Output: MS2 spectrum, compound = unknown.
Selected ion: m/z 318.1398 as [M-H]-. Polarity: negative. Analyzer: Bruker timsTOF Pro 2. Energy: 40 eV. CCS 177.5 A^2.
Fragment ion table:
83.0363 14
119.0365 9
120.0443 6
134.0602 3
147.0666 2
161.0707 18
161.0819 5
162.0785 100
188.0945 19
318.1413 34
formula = C15H21N5OS
smiles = Cc1nc2ncnn2c(NC2CCOC3(CCSC3)C2)c1C
name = 5,6-dimethyl-N-{6-oxa-2-thiaspiro[4.5]decan-9-yl}-[1,2,4]triazolo[1,5-a]pyrimidin-7-amine
